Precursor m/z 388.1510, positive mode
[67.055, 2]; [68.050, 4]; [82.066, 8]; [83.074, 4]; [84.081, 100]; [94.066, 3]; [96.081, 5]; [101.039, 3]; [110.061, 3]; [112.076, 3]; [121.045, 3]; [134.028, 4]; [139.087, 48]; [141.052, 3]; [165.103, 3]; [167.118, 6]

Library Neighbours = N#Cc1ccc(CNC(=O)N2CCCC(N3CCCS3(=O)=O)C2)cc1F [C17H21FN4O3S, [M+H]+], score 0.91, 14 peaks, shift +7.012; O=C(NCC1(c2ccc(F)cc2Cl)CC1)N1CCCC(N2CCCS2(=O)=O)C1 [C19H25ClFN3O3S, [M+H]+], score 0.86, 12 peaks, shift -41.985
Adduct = [M+H]+
Formula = C17H23F2N3O3S
Fragments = 139.087 C7H11N2O+, 84.081 C5H10N+, 82.066 C5H8N+
Groups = sulfonamide, urea, benzene ring, piperidine, aryl fluoride
Smiles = O=C(NCCc1cc(F)ccc1F)N1CCCC(N2CCCS2(=O)=O)C1
Name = N-[2-(2,5-difluorophenyl)ethyl]-3-(1,1-dioxo-1lambda6,2-thiazolidin-2-yl)piperidine-1-carboxamide
Instrument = Bruker timsTOF Pro 2
Collision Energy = 60 eV
Ccs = 248.3
